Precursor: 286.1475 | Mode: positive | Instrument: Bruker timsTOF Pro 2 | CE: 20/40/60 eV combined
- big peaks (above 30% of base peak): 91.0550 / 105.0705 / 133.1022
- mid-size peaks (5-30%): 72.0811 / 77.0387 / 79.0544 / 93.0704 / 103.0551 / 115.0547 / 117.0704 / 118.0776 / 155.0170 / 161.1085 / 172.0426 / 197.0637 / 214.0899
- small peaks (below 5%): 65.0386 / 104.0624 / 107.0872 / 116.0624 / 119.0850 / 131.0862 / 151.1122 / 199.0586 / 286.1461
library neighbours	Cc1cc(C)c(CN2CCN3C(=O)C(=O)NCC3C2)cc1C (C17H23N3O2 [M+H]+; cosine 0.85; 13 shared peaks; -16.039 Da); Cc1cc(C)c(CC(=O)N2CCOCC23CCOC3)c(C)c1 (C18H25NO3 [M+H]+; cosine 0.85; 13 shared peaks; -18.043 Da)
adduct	[M+H]+
neutral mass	285.1399
formula	C14H23NO3S
smiles	CC(C)c1ccc(C)c(S(=O)(=O)NC(CC)CO)c1
name	N-(1-hydroxybutan-2-yl)-2-methyl-5-(propan-2-yl)benzene-1-sulfonamide
